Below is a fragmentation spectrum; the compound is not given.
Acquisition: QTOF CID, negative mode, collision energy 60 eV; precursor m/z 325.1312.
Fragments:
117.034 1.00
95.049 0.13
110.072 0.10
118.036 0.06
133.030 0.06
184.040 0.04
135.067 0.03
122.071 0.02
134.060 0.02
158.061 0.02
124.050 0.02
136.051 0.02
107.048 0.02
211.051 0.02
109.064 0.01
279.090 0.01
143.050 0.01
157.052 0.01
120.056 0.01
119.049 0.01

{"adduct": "[M-H]-", "formula": "C17H18N4O3", "rdbe": "11", "groups": "amide, benzene ring, morpholine, furan", "smiles": "CCc1n[nH]c(C2CN(C(=O)c3coc4ccccc34)CCO2)n1"}
